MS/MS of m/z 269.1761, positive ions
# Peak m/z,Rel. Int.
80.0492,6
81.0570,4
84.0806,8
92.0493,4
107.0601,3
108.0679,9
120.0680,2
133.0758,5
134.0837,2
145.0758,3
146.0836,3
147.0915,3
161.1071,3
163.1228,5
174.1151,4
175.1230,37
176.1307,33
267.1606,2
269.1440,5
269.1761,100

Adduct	[M+H]+
Candidate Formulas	C16H20N4 (+0.1 ppm), C8H24N6O2S (+2.5 ppm), C13H21FN4O (-4.2 ppm); 4 CHNOPSFCl formulas within 5 ppm
Formula	C16H20N4
Diagnostic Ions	84.0806 = tetrahydropyridinium (piperidine type)
Smiles	c1ccc(NCc2ccnc(N3CCCCC3)c2)nc1
Instrument	Orbitrap ID-X
Collision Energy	stepped or merged NCE 20/45/60
